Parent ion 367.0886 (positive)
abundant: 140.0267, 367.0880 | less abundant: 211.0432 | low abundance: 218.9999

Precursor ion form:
[M+H]+
Formula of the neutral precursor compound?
C17H19ClN2O3S
What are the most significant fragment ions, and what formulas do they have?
211.0432 C10H11O3S+, 140.0267 C7H7ClN+
Please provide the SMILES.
c1(S(=O)(=O)NC(C)c2ccc(Cl)cn2)cccc2c1OC(C)(C)C2
Instrument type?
Bruker timsTOF Pro 2
CE:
20 eV
CCS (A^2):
181.0
